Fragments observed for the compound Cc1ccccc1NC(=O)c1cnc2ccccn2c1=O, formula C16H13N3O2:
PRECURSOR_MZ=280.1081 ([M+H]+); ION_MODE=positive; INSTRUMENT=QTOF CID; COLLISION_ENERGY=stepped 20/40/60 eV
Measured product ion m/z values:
173.035	999
78.035	376
105.045	197
280.109	161
176.072	68
262.098	30
